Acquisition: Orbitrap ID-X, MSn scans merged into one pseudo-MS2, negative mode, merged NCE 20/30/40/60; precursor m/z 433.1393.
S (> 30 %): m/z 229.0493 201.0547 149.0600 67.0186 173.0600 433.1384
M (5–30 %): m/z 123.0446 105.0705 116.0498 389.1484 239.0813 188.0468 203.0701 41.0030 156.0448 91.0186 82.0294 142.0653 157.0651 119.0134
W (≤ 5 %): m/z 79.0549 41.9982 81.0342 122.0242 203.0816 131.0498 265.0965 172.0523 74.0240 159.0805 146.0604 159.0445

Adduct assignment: [M-H]-
Formula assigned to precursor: C24H21N2O6-
Main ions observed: 229.0493 C13H9O4-, 201.0547 C12H9O3-, 149.0600 C9H9O2-
Which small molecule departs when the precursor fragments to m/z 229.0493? C11H12N2O2
Write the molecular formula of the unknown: C24H22N2O6
How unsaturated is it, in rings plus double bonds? 15
Class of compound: Carboxylic acids and derivatives
Predicted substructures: carboxylic acid, amide, phenol, benzene ring, indole
Identify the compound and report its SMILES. C(c1c[nH]c2ccccc12)C(NC(=O)Cc1c(C)c2c(O)cc(C)cc2oc1=O)C(=O)O
